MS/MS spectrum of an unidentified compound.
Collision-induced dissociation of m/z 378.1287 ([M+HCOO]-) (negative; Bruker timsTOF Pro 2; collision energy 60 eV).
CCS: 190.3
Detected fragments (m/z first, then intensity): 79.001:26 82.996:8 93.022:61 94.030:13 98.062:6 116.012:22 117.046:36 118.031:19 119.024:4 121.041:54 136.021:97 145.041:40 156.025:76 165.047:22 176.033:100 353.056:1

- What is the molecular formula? C14H18F3N3O3
- Please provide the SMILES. O=C(NCc1ccnc(OCC(F)(F)F)c1)NC1CC(CO)C1
